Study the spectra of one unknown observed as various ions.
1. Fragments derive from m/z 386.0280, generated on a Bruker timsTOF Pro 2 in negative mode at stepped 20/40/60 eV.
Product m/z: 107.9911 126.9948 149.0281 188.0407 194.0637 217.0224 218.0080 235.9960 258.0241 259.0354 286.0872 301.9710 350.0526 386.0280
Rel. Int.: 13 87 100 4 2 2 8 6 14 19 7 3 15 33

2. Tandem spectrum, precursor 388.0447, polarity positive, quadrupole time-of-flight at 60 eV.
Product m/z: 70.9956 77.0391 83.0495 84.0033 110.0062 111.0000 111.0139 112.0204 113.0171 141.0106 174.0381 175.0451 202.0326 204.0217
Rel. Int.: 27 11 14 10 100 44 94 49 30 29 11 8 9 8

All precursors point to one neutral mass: 387.0353 from 386.0280 as [M-H]-; 387.0374 from 388.0447 as [M+H]+.
FORMULA: C16H18ClNO4S2
FRAGMENTS: from the [M+H]+ precursor, 141.0106 C7H6ClO+; 112.0204 C5H6NS+; 111.0139 C5H5NS+; 111.0000 C6H4Cl+; 110.0062 C5H4NS+
NAME: 2-[(4-chlorophenoxy)methyl]-4-{[(oxolan-3-yl)methanesulfonyl]methyl}-1,3-thiazole
SMILES: O=S(=O)(Cc1csc(COc2ccc(Cl)cc2)n1)CC1CCOC1
